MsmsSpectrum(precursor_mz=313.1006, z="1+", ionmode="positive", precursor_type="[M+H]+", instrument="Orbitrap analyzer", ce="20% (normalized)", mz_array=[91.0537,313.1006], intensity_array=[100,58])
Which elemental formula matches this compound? C17H16N2O2S. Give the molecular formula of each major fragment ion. 91.0537 C7H7+. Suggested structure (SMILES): CN(Cc1ccccc1)S(=O)(=O)c1cccc2cccnc12.
